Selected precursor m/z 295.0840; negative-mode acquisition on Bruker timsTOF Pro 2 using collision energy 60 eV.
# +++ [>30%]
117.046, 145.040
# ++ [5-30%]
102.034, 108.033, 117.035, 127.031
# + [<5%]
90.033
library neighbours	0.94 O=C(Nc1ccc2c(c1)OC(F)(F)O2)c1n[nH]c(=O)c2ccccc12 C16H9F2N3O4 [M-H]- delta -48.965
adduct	[M-H]-
formula	C15H12N4O3
precursor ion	C15H11N4O3-
fragments	145.040 C8H5N2O-; 127.031 C8H3N2-; 117.046 C7H5N2-; 108.033 C5H4N2O-
smiles	c1(OC)ccc(NC(=O)c2n[nH]c(=O)c3ccccc23)cn1
